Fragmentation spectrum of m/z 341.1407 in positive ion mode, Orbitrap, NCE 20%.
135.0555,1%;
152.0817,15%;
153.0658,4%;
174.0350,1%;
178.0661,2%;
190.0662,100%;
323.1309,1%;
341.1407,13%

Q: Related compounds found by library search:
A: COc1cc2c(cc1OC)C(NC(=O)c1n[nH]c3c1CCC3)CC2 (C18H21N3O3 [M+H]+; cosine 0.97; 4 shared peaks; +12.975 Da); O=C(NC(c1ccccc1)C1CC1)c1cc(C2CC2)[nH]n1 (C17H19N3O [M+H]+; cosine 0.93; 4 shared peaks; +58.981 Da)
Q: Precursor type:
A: [M+H]+
Q: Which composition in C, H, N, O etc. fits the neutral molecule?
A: C18H17FN4O2
Q: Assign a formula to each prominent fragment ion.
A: 190.0662 C11H9FNO+, 152.0817 C7H10N3O+
Q: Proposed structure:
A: O=C(NCCc1coc(-c2ccc(F)cc2)n1)c1n[nH]c2c1CCC2
